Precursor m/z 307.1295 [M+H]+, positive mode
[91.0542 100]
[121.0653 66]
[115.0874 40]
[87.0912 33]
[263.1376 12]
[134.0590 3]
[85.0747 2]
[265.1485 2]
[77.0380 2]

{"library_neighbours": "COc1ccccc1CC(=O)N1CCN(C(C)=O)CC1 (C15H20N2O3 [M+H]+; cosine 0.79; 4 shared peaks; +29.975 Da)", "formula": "C15H18N2O5", "fragments": "263.1376 C14H19N2O3+; 121.0653 C8H9O+; 115.0874 C5H11N2O+; 91.0542 C7H7+; 87.0912 C4H11N2+", "rdbe": "8", "groups": "carboxylic acid; amide; methoxy; benzene ring; piperazine", "smiles": "O=C(Cc1ccccc1OC)N1CCN(C(=O)C(=O)O)CC1", "instrument": "Bruker timsTOF Pro 2", "collision_energy": "stepped 20/40/60 eV", "ccs": "170.5"}
